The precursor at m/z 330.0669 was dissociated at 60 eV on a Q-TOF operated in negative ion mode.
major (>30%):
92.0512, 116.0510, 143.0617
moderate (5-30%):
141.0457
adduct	[M-H]-
formula	C14H13N5O3S
smiles	O=S(=O)(Nc1noc(C2CC2)n1)c1cnn(-c2ccccc2)c1
